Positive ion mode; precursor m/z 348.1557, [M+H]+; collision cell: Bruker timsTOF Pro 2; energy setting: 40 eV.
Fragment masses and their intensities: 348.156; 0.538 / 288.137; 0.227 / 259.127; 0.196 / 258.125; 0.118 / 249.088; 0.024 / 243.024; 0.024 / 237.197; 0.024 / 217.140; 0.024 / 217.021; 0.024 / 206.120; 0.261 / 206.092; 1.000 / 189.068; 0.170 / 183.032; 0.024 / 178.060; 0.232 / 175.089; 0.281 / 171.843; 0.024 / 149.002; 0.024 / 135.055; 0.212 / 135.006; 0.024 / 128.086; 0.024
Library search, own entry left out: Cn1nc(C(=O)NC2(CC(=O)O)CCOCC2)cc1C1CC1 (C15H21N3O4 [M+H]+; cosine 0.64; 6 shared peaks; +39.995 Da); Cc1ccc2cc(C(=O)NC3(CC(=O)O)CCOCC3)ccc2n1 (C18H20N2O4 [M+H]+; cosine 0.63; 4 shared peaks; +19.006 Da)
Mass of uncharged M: 347.1481
Which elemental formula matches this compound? C17H21N3O5
What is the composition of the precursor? C17H22N3O5+
Which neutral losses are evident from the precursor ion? C2H4O2 (acetic acid) to 288.137
Key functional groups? carboxylic acid, amide, benzene ring, imidazole
Compound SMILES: CCn1c(=O)[nH]c2ccc(C(=O)NC3(CC(=O)O)CCOCC3)cc21
Identified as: 2-[4-(3-ethyl-2-oxo-2,3-dihydro-1H-1,3-benzodiazole-5-amido)oxan-4-yl]acetic acid
